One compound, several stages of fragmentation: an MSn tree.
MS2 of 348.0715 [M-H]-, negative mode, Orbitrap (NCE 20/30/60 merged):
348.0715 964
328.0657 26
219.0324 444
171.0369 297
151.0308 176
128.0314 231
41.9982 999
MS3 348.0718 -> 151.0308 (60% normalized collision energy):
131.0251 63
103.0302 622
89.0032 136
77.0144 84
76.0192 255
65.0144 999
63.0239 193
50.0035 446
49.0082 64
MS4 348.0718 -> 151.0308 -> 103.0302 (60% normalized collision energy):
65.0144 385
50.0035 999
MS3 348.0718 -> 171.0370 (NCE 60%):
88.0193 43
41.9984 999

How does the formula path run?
C17H13ClF2N3O- -(C10H9ClFN)-> C7H4FN2O- -(CHFO)-> C6H3N2-
C17H13ClF2N3O- -(C10H8ClN)-> C7H5F2N2O-
Q: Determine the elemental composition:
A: C17H14ClF2N3O
Q: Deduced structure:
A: O=C(NCCc1c[nH]c2ccc(Cl)cc12)C(F)(F)c1cccnc1
Q: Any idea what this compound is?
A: N-[2-(5-chloro-1H-indol-3-yl)ethyl]-2,2-difluoro-2-(pyridin-3-yl)acetamide
